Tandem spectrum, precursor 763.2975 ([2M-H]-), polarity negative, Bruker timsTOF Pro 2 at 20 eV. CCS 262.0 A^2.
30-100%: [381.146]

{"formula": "C21H22N2O5", "fragments": "381.146 C21H21N2O5-"}
